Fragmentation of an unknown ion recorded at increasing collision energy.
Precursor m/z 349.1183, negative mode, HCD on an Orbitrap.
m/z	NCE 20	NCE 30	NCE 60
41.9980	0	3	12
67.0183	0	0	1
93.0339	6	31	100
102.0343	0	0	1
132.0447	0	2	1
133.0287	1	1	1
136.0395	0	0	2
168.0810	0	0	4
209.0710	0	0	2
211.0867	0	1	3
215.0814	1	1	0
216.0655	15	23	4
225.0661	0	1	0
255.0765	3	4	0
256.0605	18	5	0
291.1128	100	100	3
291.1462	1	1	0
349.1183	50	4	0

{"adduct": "[M-H]-", "formula": "C20H18N2O4", "smiles": "O=C(COc1ccccc1)Nc1cccc(C(=O)NCc2ccco2)c1"}
